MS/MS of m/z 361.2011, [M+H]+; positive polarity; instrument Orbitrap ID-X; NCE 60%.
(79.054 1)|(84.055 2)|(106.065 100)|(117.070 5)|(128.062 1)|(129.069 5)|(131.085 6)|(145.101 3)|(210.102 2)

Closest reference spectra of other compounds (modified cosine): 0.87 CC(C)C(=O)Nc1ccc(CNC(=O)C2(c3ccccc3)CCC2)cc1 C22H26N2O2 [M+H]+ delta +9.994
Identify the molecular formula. C22H24N4O
Main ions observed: 131.085 C10H11+; 117.070 C9H9+; 106.065 C7H8N+
SMILES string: c1cn(CCc2ccncc2)nc1NC(=O)C1(c2ccccc2C)CCC1
